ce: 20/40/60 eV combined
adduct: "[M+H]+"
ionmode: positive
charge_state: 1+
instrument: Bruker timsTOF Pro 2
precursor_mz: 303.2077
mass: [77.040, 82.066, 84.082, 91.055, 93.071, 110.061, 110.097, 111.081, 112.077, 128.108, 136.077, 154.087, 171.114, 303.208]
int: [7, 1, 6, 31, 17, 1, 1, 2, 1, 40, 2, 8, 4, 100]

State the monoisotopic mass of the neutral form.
302.1994
Ion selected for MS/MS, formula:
C18H27N2O2+
What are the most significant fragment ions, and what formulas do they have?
171.114 C8H15N2O2+; 154.087 C8H12NO2+; 128.108 C7H14NO+; 93.071 C7H9+; 91.055 C7H7+; 84.082 C5H10N+; 77.040 C6H5+
Peak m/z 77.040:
C6H5+
Neutral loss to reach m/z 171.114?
C10H12
Anything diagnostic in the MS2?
91.055 = benzyl/tropylium; 84.082 = tetrahydropyridinium (piperidine type); 77.040 = phenyl
State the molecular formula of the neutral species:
C18H26N2O2
What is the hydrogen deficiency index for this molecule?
7
Functional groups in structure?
alcohol; urea; benzene ring; piperidine; pyrrolidine
Canonical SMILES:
CCC(Cc1ccccc1)NC(=O)N1C2CCC1CC(O)C2
